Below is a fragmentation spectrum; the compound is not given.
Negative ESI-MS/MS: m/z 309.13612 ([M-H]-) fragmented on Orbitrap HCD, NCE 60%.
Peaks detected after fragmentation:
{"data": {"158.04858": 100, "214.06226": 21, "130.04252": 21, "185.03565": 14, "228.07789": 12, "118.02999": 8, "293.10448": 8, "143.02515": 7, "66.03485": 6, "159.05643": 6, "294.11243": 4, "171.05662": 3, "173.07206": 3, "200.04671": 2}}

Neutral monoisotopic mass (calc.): 310.1430. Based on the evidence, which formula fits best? C17H18N4O2. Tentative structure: COc1ccc(-c2[nH]ncc2C(=O)NCCn2cccc2)cc1. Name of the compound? 3-(4-methoxyphenyl)-N-[2-(1H-pyrrol-1-yl)ethyl]-1H-pyrazole-4-carboxamide.
